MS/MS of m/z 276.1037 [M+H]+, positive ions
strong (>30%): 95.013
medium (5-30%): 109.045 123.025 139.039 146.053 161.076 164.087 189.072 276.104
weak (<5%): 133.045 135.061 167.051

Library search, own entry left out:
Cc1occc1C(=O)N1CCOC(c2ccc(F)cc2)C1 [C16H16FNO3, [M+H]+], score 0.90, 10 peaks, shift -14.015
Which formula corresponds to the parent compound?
C15H14FNO3
What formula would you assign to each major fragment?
146.053 C10H7F+, 139.039 C7H7O3+, 95.013 C5H3O2+
Top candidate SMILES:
C1CN(C(=O)c2ccco2)CC(c2ccc(F)cc2)O1
Structure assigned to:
2-(4-fluorophenyl)-4-(furan-2-carbonyl)morpholine
MS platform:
Bruker timsTOF Pro 2
CE:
stepped 20/40/60 eV
Collision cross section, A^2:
161.3
